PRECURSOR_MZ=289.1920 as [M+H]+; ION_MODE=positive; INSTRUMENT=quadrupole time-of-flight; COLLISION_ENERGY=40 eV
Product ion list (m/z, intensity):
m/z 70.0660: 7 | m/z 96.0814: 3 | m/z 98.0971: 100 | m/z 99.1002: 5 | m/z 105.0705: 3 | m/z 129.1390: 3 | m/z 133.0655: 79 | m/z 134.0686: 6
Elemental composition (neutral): C17H24N2O2. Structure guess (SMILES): CN1CCC(N(C)C(=O)Cc2ccc3c(c2)CCO3)CC1.
